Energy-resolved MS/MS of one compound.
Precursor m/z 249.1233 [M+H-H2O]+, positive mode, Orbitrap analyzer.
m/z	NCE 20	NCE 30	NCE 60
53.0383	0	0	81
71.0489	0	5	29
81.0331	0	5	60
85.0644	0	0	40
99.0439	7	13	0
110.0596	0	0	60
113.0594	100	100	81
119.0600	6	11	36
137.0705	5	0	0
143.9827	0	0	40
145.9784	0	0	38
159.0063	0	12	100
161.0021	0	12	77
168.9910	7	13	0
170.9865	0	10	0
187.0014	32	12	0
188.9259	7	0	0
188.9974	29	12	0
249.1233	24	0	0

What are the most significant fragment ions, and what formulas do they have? 119.0600 C7H7N2+, 113.0594 C6H9O2+, 110.0596 C6H8NO+, 99.0439 C5H7O2+, 85.0644 C5H9O+, 81.0331 C5H5O+, 71.0489 C4H7O+, 53.0383 C4H5+. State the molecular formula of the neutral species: C13H18N2O4. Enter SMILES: C(C(=O)O)C(C)(COC)NC(=O)c1cccc(C)n1.
